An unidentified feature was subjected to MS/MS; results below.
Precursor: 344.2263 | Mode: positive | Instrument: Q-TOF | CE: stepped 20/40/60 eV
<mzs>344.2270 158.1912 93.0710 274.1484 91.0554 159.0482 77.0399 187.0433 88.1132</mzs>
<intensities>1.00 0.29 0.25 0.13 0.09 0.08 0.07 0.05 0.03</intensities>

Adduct [M+H]+ -> M = 344.2263 - 1.0073 = 343.2190 Da
Accurate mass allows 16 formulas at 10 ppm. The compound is C18H33NO3S (+2.6 ppm, 3 rings plus double bonds).
Consistent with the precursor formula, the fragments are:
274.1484 C13H24NO3S+, loss of C5H10
187.0433 C8H11O3S+, loss of C10H23N
159.0482 C7H11O2S+, loss of C11H23NO
158.1912 C10H24N+, loss of C8H10O3S
93.0710 C7H9+, loss of C11H25NO3S
91.0554 C7H7+, loss of C11H27NO3S
77.0399 C6H5+, loss of C12H29NO3S
Suggested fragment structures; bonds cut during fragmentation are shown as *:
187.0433 *C(=O)C1CC12CCS(=O)(=O)CC2
159.0482 *C1CC12CCS(=O)(=O)CC2
158.1912 *N(CC(C)(C)C)CC(C)(C)C
The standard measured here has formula C18H33NO3S and structure CC(C)(C)CN(CC(C)(C)C)C(=O)C1CC12CCS(=O)(=O)CC2.
